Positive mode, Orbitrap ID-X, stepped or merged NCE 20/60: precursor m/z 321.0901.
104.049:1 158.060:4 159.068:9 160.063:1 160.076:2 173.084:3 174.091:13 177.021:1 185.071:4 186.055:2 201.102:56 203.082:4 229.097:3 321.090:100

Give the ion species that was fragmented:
[M+H]+
Uncharged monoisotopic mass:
320.0831
Formula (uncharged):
C15H16N2O4S
Top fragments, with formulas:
203.082 C11H11N2O2+; 201.102 C12H13N2O+; 159.068 C10H9NO+
Candidate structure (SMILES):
COc1ccc2nccc(C(=O)NC3CCS(=O)(=O)C3)c2c1
